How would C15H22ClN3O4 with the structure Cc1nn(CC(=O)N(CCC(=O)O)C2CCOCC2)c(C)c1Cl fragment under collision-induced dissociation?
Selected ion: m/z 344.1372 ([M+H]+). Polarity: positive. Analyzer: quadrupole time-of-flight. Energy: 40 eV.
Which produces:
```
143.038	100 <C6H8ClN2+>
188.059	24 <C7H11ClN3O+>
200.059	21 <C8H11ClN3O+>
171.032	6 <C7H8ClN2O+>
233.111	5
242.070	5 <C10H13ClN3O2+>
131.037	4 <C5H8ClN2+>
272.116	2 <C12H19ClN3O2+>
```
Collision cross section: 178.6
